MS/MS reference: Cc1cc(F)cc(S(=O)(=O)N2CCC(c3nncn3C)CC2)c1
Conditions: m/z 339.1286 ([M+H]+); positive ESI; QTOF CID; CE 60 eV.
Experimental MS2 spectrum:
82.066 6
84.056 4
97.064 5
109.045 4
110.072 100
122.072 4
124.088 11
